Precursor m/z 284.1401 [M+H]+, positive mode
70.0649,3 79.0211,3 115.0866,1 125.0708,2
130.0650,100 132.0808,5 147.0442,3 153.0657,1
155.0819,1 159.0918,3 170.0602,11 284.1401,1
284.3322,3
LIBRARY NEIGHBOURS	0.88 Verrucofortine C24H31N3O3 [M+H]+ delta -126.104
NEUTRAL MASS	283.1321
FORMULA	C16H17N3O2
PRECURSOR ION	C16H18N3O2+
FRAGMENTS	170.0602 C11H8NO+; 159.0918 C10H11N2+; 132.0808 C9H10N+; 130.0650 C9H8N+
CLASS	Organic acids and derivatives > Carboxylic acids and derivatives > Amino acids, peptides, and analogues
GROUPS	lactam, benzene ring, indole, piperazine, pyrrolidine
SMILES	O=C1NC(Cc2c[nH]c3ccccc23)C(=O)N2CCCC12
REPORTED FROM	Aspergillus fumigatus, Streptomyces xanthophaeus and 5 more
INSTRUMENT	Orbitrap ID-X
COLLISION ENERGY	NCE 30%
